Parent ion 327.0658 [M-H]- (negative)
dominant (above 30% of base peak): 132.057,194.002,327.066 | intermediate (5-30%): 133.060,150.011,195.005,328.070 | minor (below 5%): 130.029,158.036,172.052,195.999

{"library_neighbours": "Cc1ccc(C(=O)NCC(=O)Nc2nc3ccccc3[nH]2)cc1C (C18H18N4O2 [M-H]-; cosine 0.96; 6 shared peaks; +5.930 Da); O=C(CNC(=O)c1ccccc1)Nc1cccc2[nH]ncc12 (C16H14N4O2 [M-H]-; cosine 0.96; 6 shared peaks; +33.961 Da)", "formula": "C16H13ClN4O2", "groups": "amide; benzene ring; imidazole; aryl chloride", "smiles": "O=C(CNC(=O)c1cccc(Cl)c1)Nc1nc2ccccc2[nH]1", "instrument": "Bruker timsTOF Pro 2", "collision_energy": "20/40/60 eV combined", "ccs": "180.0"}
